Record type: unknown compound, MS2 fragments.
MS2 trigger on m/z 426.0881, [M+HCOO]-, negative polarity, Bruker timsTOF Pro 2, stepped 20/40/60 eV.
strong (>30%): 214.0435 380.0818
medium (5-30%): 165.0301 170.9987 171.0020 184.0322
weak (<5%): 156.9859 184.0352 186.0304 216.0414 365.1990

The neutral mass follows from [M+HCOO]- as 426.0881 - 44.9982 = 381.0899 Da.
There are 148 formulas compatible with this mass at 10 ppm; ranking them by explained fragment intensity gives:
C18H12F5N3O -0.4 ppm, 99%
C18H15N5O3S +0.9 ppm, 99%
C17H17ClFN3O4 +1.9 ppm, 99%
The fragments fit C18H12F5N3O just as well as C17H17ClFN3O4, but the true formula is C17H17ClFN3O4 (+1.9 ppm, RDBE 10).
Explaining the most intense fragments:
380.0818 C17H16ClFN3O4-, loss of formic acid from the adduct (CH2O2)
214.0435 C10H10ClFNO-, loss of C8H8N2O5
171.0020 C8H5ClFO-, loss of C10H13N3O5
165.0301 C7H5N2O3-, loss of C11H13ClFNO3
Annotated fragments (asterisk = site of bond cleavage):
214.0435 *N1CCOC(c2ccc(F)c(Cl)c2)C1
165.0301 *C(=O)NCc1ccc(C(N)=O)o1
With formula C17H17ClFN3O4, the structure that explains the spectrum is NC(=O)c1ccc(CNC(=O)N2CCOC(c3ccc(F)c(Cl)c3)C2)o1.
Isomers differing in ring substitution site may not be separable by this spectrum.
